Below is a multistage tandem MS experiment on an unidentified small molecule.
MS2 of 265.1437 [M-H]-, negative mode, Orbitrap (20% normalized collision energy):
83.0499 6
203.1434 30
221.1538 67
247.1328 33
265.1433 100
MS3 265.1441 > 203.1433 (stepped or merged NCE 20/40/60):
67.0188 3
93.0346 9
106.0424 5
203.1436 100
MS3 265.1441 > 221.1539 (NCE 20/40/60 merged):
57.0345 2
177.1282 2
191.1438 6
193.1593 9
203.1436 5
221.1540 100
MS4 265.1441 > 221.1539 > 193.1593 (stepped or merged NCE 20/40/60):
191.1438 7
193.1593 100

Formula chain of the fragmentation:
C15H21O4- -(CH2O3)-> C14H19O-
C15H21O4- -(CO2)-> C14H21O2- -(CO)-> C13H21O-
1. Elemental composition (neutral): C15H22O4
2. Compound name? (4aR,5S)-9,9a-dihydroxy-3,4a,5-trimethyl-5,6,7,8,8a,9-hexahydro-4H-benzo[f][1]benzofuran-2-one
3. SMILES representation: CC1=C2CC3(C)C(C)CCCC3C(O)C2(O)OC1=O
